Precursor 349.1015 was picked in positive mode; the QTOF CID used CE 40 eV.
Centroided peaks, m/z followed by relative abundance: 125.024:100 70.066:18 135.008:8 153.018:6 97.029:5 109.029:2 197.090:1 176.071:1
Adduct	[M+H]+
Formula	C14H15F3N2O5
Smiles	C(C(=O)O)c1occc1C(=O)N1CCCC1C(=O)NCC(F)(F)F
